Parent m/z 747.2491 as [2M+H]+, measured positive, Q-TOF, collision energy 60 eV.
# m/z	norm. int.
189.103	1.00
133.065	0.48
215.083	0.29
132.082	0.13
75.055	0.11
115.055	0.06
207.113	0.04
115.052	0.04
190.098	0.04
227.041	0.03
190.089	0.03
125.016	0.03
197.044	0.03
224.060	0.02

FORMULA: C19H20ClN3O3
GROUPS: amide, alcohol, urea, benzene ring, aryl chloride
SMILES: O=C(CNC(=O)NCc1ccc(Cl)cc1)NC1c2ccccc2CC1O
